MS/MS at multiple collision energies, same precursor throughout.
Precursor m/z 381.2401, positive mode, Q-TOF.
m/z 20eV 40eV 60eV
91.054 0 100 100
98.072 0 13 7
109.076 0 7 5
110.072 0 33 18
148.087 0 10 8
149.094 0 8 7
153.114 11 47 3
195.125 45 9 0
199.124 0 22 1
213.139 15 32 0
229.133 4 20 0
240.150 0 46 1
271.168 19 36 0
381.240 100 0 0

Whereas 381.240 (C21H29N6O+) is the most intense fragment under gentle conditions, 91.054 (C7H7+) prevails under harsh ones.
1. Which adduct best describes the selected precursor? [M+H]+
2. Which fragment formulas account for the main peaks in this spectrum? 271.168 C14H19N6+; 240.150 C15H18N3+; 229.133 C14H17N2O+; 213.139 C14H17N2+; 199.124 C13H15N2+; 195.125 C9H15N4O+; 153.114 C7H13N4+; 148.087 C8H10N3+
3. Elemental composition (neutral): C21H28N6O
4. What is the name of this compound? 3-(1-benzyl-3,5-dimethyl-1H-pyrazol-4-yl)-4-[(5-ethyl-1H-1,2,4-triazol-3-yl)methyl]morpholine
5. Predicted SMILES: CCc1nc(CN2CCOCC2c2c(C)nn(Cc3ccccc3)c2C)n[nH]1
